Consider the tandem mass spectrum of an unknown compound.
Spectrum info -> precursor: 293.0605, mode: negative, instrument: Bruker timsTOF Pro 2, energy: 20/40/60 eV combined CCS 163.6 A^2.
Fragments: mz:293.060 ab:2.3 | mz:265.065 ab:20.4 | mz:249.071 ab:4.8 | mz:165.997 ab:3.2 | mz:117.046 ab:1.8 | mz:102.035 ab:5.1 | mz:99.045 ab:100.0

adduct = [M-H]-
neutral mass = 294.0674
neutral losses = CO (carbon monoxide) to 265.065; CO2 (carbon dioxide) to 249.071
formula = C13H14N2O4S
groups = carboxylic acid; nitrile; sulfonamide; benzene ring
smiles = CC1(C)CN(S(=O)(=O)c2ccccc2C#N)C1C(=O)O
